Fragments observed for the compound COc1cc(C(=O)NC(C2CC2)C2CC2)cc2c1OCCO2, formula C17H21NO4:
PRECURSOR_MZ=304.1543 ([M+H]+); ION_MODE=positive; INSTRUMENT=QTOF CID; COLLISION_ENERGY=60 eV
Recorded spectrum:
mz: [67.0543, 77.0384, 81.0331, 94.0050, 107.0131, 109.0288, 137.0238, 165.0552]
I: [36, 37, 25, 32, 100, 58, 63, 36]
Ion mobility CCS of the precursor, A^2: 174.7
